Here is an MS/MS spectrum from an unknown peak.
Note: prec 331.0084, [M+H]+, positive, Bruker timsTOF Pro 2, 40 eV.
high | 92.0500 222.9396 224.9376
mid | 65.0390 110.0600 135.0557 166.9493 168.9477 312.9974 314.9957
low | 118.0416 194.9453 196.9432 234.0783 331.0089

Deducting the [M+H]+ adduct from the precursor gives 331.0084 - 1.0073 = 330.0011 Da.
Elemental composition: C15H11BrN2O2, +2.2 ppm, RDBE 11.
Annotated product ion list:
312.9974 C15H10BrN2O+, loss of water (H2O)
222.9396 C9H4BrO2+, loss of C6H8N2
166.9493 C7H4Br+, loss of C8H8N2O2
135.0557 C7H7N2O+, loss of C8H5BrO
92.0500 C6H6N+, loss of C9H6BrNO2
Substructure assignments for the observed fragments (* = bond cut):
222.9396 *C(=O)c1cc2cccc(Br)c2o1
135.0557 *C(=O)Nc1cccc(C)n1
92.0500 *c1cccc(C)n1
With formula C15H11BrN2O2, the structure that explains the spectrum is Cc1cccc(NC(=O)c2cc3cccc(Br)c3o2)n1.
